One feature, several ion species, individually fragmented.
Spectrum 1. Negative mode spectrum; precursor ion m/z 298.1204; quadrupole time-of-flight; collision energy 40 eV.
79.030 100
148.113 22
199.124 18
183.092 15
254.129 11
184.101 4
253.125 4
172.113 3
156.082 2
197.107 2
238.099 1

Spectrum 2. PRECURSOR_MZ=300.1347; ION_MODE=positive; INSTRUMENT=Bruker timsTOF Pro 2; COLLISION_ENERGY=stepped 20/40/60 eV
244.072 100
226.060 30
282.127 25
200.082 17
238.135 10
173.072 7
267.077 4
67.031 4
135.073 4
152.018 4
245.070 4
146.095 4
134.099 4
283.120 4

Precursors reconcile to 299.1277 from 298.1204 as [M-H]-, 299.1274 from 300.1347 as [M+H]+.
FORMULA	C16H17N3O3
FRAGMENTS	from the [M+H]+ precursor, 282.127 C16H16N3O2+, 267.077 C15H11N2O3+, 244.072 C12H10N3O3+, 238.135 C15H16N3+, 200.082 C11H10N3O+
SMILES	n1cc(C(=O)O)ncc1C(=O)Nc1ccc(C(C)(C)C)cc1
